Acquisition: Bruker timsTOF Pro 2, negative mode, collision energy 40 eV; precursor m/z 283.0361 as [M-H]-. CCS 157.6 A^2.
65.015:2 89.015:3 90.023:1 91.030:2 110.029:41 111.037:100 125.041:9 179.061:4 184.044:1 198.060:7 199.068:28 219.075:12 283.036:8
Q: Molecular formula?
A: C12H10F2N2O2S
Q: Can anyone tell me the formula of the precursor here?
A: C12H9F2N2O2S-
Q: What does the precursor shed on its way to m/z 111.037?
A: C7H5FO2S
Q: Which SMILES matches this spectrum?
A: Cc1cc(F)cc(S(=O)(=O)Nc2ccncc2F)c1
